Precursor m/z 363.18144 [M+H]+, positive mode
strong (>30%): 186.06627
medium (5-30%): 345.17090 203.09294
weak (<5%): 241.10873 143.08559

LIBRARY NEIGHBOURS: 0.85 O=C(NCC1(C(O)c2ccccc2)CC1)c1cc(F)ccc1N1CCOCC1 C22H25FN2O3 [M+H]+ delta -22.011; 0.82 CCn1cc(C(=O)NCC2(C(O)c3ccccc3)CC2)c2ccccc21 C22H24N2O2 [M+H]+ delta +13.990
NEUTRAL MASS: 362.1743
FORMULA: C21H22N4O2
SMILES: Cn1cc(C(=O)NCC2(C(O)c3ccccc3)CC2)c(-c2cccnc2)n1
INSTRUMENT: Orbitrap ID-X
COLLISION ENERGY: NCE 20
